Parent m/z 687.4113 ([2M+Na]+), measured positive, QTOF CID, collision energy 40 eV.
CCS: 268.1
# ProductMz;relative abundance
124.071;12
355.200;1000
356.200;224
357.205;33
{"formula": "C19H28N2O3", "fragments": "355.200 C19H28N2NaO3+"}
